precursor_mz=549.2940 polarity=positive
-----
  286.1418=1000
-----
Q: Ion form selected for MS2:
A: [2M+Na]+
Q: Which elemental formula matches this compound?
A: C15H21NO3
Q: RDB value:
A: 6
Q: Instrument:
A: Bruker timsTOF Pro 2
Q: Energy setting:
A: stepped 20/40/60 eV
Q: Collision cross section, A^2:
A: 225.0
